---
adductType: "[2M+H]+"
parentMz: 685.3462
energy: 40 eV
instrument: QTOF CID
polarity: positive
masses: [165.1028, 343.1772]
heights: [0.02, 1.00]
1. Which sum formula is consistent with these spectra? C18H22N4O3
2. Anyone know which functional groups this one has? amide, pyridine, piperidine
3. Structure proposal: C1(C)C(c2nnc(C)o2)CCCN1C(=O)c1cc(C2CC2)[nH]c(=O)c1
